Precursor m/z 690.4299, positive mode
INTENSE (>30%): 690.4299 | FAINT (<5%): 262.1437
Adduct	[M+Na]+
Formula	C35H61N3O9
Class	Peptidomimetics / Depsipeptides
Groups	lactone, lactam
Smiles	CCC(C)C1C(=O)OC(C(C)C)C(=O)N(C)C(C(C)C)C(=O)OC(C(C)C)C(=O)N(C)C(C(C)C)C(=O)OC(CC(C)C)C(=O)N1C
Instrument	Orbitrap ID-X
Collision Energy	20% (normalized)
